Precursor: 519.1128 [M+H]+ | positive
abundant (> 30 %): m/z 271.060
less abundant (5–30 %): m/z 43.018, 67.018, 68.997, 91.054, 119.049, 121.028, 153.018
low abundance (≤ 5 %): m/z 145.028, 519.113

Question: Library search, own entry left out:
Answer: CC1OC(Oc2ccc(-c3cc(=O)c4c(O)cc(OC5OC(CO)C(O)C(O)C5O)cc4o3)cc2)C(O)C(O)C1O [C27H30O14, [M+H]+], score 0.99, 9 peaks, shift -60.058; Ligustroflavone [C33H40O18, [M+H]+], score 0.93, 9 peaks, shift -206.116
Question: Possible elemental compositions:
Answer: C24H22O13 (-1.0 ppm), C15H27ClF4N4O5S2 (+1.5 ppm), C20H25Cl2FN6O3S (-2.8 ppm), C18H19Cl2F3N10O (-3.3 ppm); 313 CHNOPSFCl formulas within 5 ppm
Question: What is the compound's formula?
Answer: C24H22O13
Question: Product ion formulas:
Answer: 271.060 C15H11O5+; 153.018 C7H5O4+; 119.049 C8H7O+; 68.997 C3HO2+; 67.018 C4H3O+
Question: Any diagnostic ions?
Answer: 153.018 = flavonoid A-ring RDA ion (1,3A+)
Question: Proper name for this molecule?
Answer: 6''-Malonylcosmosiin
Question: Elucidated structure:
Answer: C1(O)C(COC(=O)CC(=O)O)OC(Oc2cc(O)c3c(=O)cc(-c4ccc(O)cc4)oc3c2)C(O)C1O
Question: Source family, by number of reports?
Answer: Asteraceae
Question: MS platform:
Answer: Orbitrap ID-X, MSn scans merged into one pseudo-MS2
Question: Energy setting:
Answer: stepped or merged NCE 20/30/40/60
